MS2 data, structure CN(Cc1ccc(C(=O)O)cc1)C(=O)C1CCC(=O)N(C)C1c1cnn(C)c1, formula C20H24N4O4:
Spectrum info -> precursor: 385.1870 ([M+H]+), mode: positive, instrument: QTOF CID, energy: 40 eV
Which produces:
strong [>30%]: 135.049; 147.056 [C8H7N2O+]; 178.098 [C9H12N3O+]; 189.067 [C10H9N2O2+]; 192.114 [C10H14N3O+]; 220.109 [C11H14N3O2+]. medium [5-30%]: 105.034 [C7H5O+]; 119.061 [C7H7N2+]; 121.077 [C7H9N2+]; 124.088 [C6H10N3+]; 133.077 [C8H9N2+]; 150.103 [C8H12N3+]; 161.071 [C9H9N2O+]; 163.087 [C9H11N2O+]; 212.071 [C13H10NO2+]; 264.114 [C16H14N3O+]; 336.134 [C19H18N3O3+]. weak [<5%]: 308.141 [C18H18N3O2+].
